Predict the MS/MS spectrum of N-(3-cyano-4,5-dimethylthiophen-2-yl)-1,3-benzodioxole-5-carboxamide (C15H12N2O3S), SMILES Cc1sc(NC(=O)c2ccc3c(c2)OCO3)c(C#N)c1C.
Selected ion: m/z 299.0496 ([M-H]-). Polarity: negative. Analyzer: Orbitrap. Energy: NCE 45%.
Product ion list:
[65.0140]=10,[93.0340]=65 = C6H5O-,[121.0289]=23 = C7H5O2-,[124.0220]=24 = C6H6NS-,[150.0250]=100 = C7H6N2S-,[151.0329]=11 = C7H7N2S-,[271.0537]=65 = C14H11N2O2S-,[299.0488]=46 = C15H11N2O3S-.
